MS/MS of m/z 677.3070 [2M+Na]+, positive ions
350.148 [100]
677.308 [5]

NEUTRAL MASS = 327.1583
FORMULA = C18H21N3O3
INSTRUMENT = Bruker timsTOF Pro 2
COLLISION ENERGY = stepped 20/40/60 eV
CCS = 244.0
